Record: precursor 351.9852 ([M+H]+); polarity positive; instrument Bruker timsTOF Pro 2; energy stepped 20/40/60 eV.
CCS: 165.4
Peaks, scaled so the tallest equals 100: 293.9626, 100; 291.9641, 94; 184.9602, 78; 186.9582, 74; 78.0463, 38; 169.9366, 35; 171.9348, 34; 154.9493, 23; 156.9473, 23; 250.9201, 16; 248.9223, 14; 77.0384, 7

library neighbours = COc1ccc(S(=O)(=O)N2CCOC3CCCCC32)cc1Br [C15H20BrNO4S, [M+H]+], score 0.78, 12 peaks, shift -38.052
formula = C11H14BrNO5S
fragments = 291.9641 C9H11BrNO3S+; 184.9602 C7H6BrO+; 169.9366 C6H3BrO+; 154.9493 C6H4Br+; 78.0463 C6H6+
diagnostic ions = 77.0384 = phenyl
smiles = COc1cc(Br)cc(S(=O)(=O)N(C)CCC(=O)O)c1
